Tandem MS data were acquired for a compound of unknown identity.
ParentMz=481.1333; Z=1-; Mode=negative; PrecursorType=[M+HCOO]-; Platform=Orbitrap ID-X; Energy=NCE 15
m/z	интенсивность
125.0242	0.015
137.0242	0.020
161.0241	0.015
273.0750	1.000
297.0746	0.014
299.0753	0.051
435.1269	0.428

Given [M+HCOO]-, one obtains M = 481.1333 - 44.9982 = 436.1351 Da.
133 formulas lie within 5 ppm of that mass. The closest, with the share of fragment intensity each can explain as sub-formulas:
C15H20ClF3N8O2 +0.3 ppm, 72%
C14H20F3N8O3P +0.7 ppm, 72%
C20H23Cl2FN6 +1.3 ppm, 72%
C21H24O10 -4.2 ppm, 97%
Of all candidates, C21H24O10 explains the product ions best (-4.2 ppm, RDBE 10).
Peak-by-peak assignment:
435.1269 C21H23O10-, loss of formic acid from the adduct (CH2O2)
299.0753 C13H15O8-, loss of C9H10O4
273.0750 C15H13O5-, loss of C7H12O7
Cleavage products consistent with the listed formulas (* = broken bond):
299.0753 *Cc1c(O)cc(OC2OC(CO)C(O)C(O)C2O)cc1O*
273.0750 *Oc1cc(O)c2c(c1)OC(c1ccc(O)cc1)C(O)C2
State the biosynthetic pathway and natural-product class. Shikimates and Phenylpropanoids / Flavonoids
Annotation: OCC1OC(Oc2cc(O)c3c(c2)OC(c2ccc(O)cc2)C(O)C3)C(O)C(O)C1O, C21H24O10
